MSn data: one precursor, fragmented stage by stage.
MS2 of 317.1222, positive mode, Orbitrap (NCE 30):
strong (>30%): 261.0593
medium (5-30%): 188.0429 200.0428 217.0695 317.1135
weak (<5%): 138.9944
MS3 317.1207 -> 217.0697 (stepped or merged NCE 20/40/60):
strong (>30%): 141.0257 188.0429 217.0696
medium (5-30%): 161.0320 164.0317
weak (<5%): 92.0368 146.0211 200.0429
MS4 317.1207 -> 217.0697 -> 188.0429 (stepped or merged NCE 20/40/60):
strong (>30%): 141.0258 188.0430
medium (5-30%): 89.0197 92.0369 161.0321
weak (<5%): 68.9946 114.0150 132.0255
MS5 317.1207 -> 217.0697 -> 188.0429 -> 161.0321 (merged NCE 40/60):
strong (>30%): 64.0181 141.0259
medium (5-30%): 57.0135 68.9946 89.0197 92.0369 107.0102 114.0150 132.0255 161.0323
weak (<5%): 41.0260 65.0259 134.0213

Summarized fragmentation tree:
C13H16F3N4O2+ -(C5H8O2)-> C8H8F3N4+ -(CH3N)-> C7H5F3N3+ -(CHN)-> C6H4F3N2+
{"adduct": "[M+H]+", "formula": "C13H15F3N4O2", "smiles": "CC(C)(C)OC(=O)NCc1nnc2cc(C(F)(F)F)ccn12"}
